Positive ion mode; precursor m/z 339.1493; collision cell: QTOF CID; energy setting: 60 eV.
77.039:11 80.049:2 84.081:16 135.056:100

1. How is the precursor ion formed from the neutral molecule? [M+H]+
2. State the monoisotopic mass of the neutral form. 338.1413
3. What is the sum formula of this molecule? C15H22N4O3S
4. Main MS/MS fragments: 135.056 C7H7N2O+, 84.081 C5H10N+, 77.039 C6H5+
5. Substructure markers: 84.081 = tetrahydropyridinium (piperidine type)
6. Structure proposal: O=C(c1n[nH]c2c1CCC2)N1CCCC(N2CCCS2(=O)=O)C1
7. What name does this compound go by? 2-(1-{1H,4H,5H,6H-cyclopenta[c]pyrazole-3-carbonyl}piperidin-3-yl)-1lambda6,2-thiazolidine-1,1-dione
